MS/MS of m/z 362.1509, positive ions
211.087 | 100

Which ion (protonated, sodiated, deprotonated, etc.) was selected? [M+H]+
Formula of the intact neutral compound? C21H19N3O3
Structure, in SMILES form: CC(=O)Nc1ccc(OC(=O)c2nn(-c3ccccc3)c3c2CCC3)cc1
Instrument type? Bruker timsTOF Pro 2
Which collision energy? 20 eV
Collision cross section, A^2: 198.1
